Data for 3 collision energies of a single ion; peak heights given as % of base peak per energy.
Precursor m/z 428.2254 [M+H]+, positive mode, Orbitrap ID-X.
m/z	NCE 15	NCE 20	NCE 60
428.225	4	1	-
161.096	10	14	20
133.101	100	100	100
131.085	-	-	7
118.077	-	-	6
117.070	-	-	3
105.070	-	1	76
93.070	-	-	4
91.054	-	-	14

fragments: 161.096 C11H13O+, 133.101 C10H13+, 105.070 C8H9+, 91.054 C7H7+
formula: C25H33NO3S
smiles: CC(C)c1ccc(CN(C(=O)c2ccc(C(C)(C)C)cc2)C2CCS(=O)(=O)C2)cc1
